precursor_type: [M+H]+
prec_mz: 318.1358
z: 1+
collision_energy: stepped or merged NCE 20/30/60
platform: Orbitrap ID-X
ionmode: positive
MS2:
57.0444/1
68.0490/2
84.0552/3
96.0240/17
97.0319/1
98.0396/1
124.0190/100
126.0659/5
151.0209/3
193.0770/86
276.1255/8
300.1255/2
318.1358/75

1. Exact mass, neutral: 317.1288
2. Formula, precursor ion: C15H17FN5O2+
3. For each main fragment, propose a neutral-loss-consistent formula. 193.0770 C10H10FN2O+; 124.0190 C6H3FNO+; 96.0240 C5H3FN+
4. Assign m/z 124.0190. C6H3FNO+
5. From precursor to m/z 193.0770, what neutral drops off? C5H7N3O
6. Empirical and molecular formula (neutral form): C15H16FN5O2
7. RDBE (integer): 10
8. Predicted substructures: amide; pyridine; pyrrolidine; pyrazole; aryl fluoride
9. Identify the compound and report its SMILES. CC(=O)Nc1cnn(C2CCN(C(=O)c3ccncc3F)C2)c1
